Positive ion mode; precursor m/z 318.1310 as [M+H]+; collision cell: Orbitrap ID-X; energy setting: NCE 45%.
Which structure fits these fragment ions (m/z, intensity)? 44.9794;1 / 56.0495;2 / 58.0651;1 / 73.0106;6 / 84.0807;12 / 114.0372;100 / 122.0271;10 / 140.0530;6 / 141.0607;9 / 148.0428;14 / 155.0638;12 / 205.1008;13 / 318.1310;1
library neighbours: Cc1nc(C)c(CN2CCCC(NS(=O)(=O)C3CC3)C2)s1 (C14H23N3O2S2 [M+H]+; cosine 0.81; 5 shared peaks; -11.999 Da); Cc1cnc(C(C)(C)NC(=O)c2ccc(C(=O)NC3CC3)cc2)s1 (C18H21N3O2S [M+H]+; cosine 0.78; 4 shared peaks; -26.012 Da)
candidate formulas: C13H23N3O2S2 (+1.7 ppm), C10H24FN3O3S2 (-1.9 ppm), C8H18F3N7OS (-2.6 ppm), C10H22ClF2N5S (-4.8 ppm); 26 CHNOPSFCl formulas within 5 ppm
formula: C13H23N3O2S2
fragments: 205.1008 C8H17N2O2S+; 155.0638 C7H11N2S+; 148.0428 C5H10NO2S+; 114.0372 C5H8NS+; 84.0807 C5H10N+
smiles: Cc1nc(C)c(C(C)N(C)S(=O)(=O)N2CCCCC2)s1
name: N-[1-(2,4-dimethyl-1,3-thiazol-5-yl)ethyl]-N-methylpiperidine-1-sulfonamide
